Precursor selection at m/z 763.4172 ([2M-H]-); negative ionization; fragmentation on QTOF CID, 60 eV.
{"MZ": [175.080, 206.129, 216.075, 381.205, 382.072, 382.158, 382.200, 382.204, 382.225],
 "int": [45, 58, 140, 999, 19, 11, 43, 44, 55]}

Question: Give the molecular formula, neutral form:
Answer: C20H26N6O2
Question: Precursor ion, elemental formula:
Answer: C40H51N12O4-
Question: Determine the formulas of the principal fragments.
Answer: 381.205 C20H25N6O2-, 206.129 C11H16N3O-
Question: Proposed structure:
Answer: Cc1nc2cc(O)nn2c(C)c1CCC(=O)N1CCCC(c2cnn(C)c2)C1
